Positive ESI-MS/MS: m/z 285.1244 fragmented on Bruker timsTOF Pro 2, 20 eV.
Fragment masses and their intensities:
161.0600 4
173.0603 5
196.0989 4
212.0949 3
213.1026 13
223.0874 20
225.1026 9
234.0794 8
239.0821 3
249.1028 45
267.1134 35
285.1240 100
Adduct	[M+H]+
Formula	C16H16N2O3
Smiles	O(CCC(=O)O)c1cccc(C=C(C)c2cnccn2)c1
